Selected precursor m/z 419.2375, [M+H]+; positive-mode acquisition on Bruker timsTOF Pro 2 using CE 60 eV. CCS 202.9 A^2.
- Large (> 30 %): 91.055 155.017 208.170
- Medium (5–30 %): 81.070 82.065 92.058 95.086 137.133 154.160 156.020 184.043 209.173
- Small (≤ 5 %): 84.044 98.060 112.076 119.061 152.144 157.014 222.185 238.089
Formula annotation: C23H34N2O3S. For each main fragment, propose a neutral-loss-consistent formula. 208.170 C13H22NO+, 184.043 C8H10NO2S+, 155.017 C7H7O2S+, 154.160 C10H20N+, 137.133 C10H17+, 95.086 C7H11+, 91.055 C7H7+, 82.065 C5H8N+. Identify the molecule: 1,3,3-trimethyl-6-[1-(4-methylbenzenesulfonyl)piperidine-4-carbonyl]-6-azabicyclo[3.2.1]octane. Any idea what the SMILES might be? Cc1ccc(S(=O)(=O)N2CCC(C(=O)N3CC4(C)CC3CC(C)(C)C4)CC2)cc1.
